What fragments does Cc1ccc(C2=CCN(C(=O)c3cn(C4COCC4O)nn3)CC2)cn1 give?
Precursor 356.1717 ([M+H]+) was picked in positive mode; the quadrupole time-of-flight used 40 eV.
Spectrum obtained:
242.1294/16  241.1218/9  240.1139/3  201.1030/10  199.1197/3  198.1038/4  197.1076/3  175.1238/14  173.1081/100  172.1025/4
171.0927/7  160.1120/8  158.0958/26  156.0817/4  146.0970/83  144.0815/6  132.0812/7  131.0738/5  120.0811/3  94.0655/3
